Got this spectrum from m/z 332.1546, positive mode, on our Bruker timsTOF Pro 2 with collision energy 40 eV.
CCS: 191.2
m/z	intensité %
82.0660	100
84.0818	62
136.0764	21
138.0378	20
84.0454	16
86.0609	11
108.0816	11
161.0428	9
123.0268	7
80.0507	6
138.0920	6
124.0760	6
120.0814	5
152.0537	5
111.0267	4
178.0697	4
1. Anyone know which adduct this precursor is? [M+H]+
2. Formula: C16H21N5OS
3. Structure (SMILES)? Cc1c(C(=O)N2CCc3sccc3C2)nnn1C1CCNCC1
